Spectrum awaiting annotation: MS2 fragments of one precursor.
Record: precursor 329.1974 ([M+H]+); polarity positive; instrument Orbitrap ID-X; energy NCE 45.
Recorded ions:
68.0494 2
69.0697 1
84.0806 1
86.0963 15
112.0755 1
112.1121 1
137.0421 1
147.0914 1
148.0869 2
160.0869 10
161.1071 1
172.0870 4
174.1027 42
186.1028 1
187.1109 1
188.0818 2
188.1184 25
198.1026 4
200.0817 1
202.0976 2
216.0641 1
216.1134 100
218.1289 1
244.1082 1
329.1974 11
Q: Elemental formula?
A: C18H24N4O2
Q: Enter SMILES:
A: Cc1cc(C)c(C#N)c(N2CCOC(C(=O)N3CCCCC3)C2)n1
